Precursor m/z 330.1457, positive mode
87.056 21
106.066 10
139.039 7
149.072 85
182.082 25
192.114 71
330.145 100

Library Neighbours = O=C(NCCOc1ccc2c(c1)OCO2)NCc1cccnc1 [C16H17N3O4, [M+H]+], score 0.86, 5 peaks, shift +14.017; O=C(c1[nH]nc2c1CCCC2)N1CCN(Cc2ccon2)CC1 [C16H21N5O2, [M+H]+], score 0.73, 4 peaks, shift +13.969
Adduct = [M+H]+
Formula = C17H19N3O4
Precursor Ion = C17H20N3O4+
Fragments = 192.114 C10H14N3O+, 182.082 C9H12NO3+, 149.072 C8H9N2O+, 106.066 C7H8N+, 87.056 C3H7N2O+
Smiles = CC(NC(=O)NCCOc1ccc2c(c1)OCO2)c1cccnc1
Name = 3-[2-(1,3-dioxaindan-5-yloxy)ethyl]-1-[1-(pyridin-3-yl)ethyl]urea
Instrument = Bruker timsTOF Pro 2
Collision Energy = 20 eV
Ccs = 168.7
